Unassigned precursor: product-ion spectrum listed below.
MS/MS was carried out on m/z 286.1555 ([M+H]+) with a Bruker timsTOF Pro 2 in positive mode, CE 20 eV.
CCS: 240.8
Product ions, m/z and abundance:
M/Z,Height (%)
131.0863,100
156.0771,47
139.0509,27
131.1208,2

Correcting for [M+H]+, the parent compound comes out at 286.1555 - 1.0073 = 285.1482 Da.
20 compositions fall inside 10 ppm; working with C16H19N3O2 (+1.7 ppm; RDBE 9).
Taking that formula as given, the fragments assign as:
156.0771 C6H10N3O2+, loss of C10H10
139.0509 C6H7N2O2+, loss of C10H13N
131.0863 C10H11+, loss of C6H9N3O2
Here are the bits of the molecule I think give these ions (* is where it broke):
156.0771 *NC(=O)CCc1nnc(C)o1
139.0509 *C(=O)CCc1nnc(C)o1
131.0863 *C1CCCc2ccccc21
Everything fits 3-(5-methyl-1,3,4-oxadiazol-2-yl)-N-[(1R)-1,2,3,4-tetrahydronaphthalen-1-yl]propanamide, C16H19N3O2, SMILES Cc1nnc(CCC(=O)NC2CCCc3ccccc32)o1.
